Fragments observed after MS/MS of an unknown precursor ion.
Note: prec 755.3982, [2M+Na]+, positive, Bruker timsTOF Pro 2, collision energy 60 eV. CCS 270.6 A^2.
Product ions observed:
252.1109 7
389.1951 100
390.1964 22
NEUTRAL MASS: 366.2056
PRECURSOR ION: C42H52N8NaO4+
FRAGMENTS: 389.1951 C21H26N4NaO2+, 252.1109 C13H15N3NaO+
FORMULA: C21H26N4O2
RDBE: 11
GROUPS: urea; benzene ring; piperidine
SMILES: c1cccc(-c2noc(C3CCN(C(=O)NCCC4=CCCC4)CC3)n2)c1
